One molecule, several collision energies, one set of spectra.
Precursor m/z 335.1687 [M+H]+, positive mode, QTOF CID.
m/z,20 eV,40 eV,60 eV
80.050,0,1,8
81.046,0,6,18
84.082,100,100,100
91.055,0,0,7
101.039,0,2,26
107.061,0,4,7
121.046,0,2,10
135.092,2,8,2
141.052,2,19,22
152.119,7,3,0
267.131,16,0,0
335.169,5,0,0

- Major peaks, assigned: 267.131 C14H17F2N2O+, 141.052 C8H7F2+, 101.039 C8H5+, 84.082 C5H10N+
- Suggest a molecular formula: C17H20F2N4O
- In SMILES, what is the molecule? N(C(=O)N1CCCCC1c1cn[nH]c1)C(C)c1cccc(F)c1F
